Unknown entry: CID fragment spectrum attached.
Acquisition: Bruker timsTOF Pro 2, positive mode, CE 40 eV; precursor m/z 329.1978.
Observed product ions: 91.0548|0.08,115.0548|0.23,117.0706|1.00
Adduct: [M+H]+
Fragments: 117.0706 C9H9+, 115.0548 C9H7+, 91.0548 C7H7+
Formula: C18H24N4O2
Smiles: CCn1c(C2CC(OC)CN2CC=Cc2ccccc2)n[nH]c1=O
